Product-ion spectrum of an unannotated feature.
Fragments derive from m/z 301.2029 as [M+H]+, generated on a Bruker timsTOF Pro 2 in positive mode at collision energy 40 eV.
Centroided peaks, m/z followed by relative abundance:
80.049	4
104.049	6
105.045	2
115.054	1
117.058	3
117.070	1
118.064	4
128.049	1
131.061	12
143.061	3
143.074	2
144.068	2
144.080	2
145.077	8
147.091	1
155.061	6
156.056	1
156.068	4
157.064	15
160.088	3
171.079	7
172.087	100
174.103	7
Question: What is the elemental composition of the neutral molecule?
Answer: C17H24N4O
Question: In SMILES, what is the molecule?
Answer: Cn1cc(CNCC2(O)CCCCC2)c(-c2ccncc2)n1
